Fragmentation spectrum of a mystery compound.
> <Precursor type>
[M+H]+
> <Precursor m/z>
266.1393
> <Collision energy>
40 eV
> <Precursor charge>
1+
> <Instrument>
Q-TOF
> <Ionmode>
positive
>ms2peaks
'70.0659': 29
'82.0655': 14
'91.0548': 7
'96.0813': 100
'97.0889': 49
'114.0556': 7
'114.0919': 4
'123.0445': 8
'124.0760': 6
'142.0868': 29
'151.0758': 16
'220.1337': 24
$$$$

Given [M+H]+, one obtains M = 266.1393 - 1.0073 = 265.1320 Da.
Entry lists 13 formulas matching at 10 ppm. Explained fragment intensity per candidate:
C14H19NO4 +2.3 ppm, 90%
C9H20ClN5O2 +5.5 ppm, 78%
C8H20N5O3P +6.2 ppm, 77%
Top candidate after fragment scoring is C14H19NO4 at +2.3 ppm with RDBE 6.
Assigned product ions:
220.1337 C13H18NO2+, loss of formic acid (or H2O + CO) (CH2O2)
142.0868 C7H12NO2+, loss of C7H8O2
97.0889 C6H11N+, loss of C8H9O4
96.0813 C6H10N+, loss of C8H10O4
70.0659 C4H8N+, loss of C10H12O4; pyrrolinium (proline/pyrrolidine immonium)
These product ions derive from COc1ccc(OCCN2CCCC2C(=O)O)cc1, molecular formula C14H19NO4.
